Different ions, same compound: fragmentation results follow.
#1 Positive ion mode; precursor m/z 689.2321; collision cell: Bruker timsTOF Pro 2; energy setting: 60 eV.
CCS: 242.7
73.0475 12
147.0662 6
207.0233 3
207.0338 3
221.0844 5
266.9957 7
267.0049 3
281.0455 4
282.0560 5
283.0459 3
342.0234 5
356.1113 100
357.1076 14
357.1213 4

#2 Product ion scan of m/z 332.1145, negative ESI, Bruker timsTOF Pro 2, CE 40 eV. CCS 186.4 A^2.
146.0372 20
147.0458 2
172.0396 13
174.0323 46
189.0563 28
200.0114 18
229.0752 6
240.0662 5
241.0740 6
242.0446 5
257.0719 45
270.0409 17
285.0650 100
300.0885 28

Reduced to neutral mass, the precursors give 333.1214 from 689.2321 as [2M+Na]+, 333.1218 from 332.1145 as [M-H]-.
1. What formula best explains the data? C17H19NO6
2. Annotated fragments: from the [2M+Na]+ precursor, 356.1113 C17H19NNaO6+
3. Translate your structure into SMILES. COC(=O)C(C)(C)NC(=O)Cc1cc(=O)oc2cc(OC)ccc12
